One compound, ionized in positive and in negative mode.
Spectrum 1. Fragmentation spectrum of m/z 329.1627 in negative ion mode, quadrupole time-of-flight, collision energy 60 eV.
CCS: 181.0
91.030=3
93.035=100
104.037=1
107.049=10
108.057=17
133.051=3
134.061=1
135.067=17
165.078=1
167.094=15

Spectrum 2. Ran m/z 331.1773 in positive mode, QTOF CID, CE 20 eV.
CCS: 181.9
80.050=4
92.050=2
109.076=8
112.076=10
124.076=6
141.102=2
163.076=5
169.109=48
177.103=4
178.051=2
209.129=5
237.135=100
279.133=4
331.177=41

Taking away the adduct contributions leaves 330.1700 from 329.1627 as [M-H]-; 330.1700 from 331.1773 as [M+H]+.
- Formula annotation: C17H22N4O3
- Top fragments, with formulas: from the [M+H]+ precursor, 237.135 C11H17N4O2+; 169.109 C7H13N4O+; 163.076 C10H11O2+; 124.076 C7H10NO+; 112.076 C6H10NO+
- SMILES: COC1CN(C(=O)CCCOc2ccccc2)CC1c1c[nH]nn1
